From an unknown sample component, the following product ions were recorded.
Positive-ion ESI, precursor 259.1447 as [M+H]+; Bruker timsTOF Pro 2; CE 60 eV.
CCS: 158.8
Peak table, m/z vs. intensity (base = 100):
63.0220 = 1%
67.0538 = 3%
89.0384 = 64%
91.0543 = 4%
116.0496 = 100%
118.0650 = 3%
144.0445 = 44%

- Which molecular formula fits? C15H18N2O2
- Tentative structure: COCC(NC(=O)c1c[nH]c2ccccc12)C1CC1
